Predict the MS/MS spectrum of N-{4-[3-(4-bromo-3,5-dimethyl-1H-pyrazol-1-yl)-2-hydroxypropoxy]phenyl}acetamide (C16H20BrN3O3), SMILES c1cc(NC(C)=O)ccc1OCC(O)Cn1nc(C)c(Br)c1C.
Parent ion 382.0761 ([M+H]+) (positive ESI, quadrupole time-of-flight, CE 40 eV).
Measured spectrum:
strong (>30%): 148.077 186.987 231.013
medium (5-30%): 120.082 122.061 174.986 190.086 213.003
